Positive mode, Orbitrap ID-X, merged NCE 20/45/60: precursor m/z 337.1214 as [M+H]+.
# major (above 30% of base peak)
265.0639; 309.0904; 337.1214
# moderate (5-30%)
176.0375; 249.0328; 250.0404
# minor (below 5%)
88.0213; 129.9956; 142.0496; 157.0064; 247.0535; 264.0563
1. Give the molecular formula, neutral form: C16H20N2O4S
2. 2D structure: CCOC(=O)c1sc(=Nc2ccc(OC)cc2)n(CCO)c1C
